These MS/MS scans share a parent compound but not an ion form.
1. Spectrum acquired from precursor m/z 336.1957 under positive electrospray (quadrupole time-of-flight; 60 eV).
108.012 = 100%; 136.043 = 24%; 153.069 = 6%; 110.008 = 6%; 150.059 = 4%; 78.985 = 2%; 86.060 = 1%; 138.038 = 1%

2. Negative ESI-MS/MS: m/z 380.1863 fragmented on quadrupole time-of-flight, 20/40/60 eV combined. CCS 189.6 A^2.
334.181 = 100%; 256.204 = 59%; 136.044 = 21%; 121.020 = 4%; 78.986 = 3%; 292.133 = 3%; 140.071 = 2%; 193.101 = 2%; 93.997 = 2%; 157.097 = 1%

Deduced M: 335.1884 from 336.1957 as [M+H]+, 335.1881 from 380.1863 as [M+HCOO]-.
Q: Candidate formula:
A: C14H29N3O4S
Q: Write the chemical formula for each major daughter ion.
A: from the [M+HCOO]- precursor, 334.181 C14H28N3O4S-; 256.204 C13H26N3O2-; 136.044 C4H10NO2S-; 121.020 C3H7NO2S-
Q: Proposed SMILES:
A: CC(C)N(CCCNC(=O)CNC(=O)C(C)(C)C)S(C)(=O)=O
